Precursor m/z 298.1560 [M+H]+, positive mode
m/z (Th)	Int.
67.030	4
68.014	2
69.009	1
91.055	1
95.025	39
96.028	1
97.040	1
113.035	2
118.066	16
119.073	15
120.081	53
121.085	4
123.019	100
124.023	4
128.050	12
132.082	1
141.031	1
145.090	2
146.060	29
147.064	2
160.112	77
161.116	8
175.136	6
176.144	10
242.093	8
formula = C17H19N3O2
smiles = CC(C)(C)c1ccc2c(c1)CCN2C(=O)c1ccc(=O)[nH]n1
instrument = Bruker timsTOF Pro 2
collision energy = 40 eV
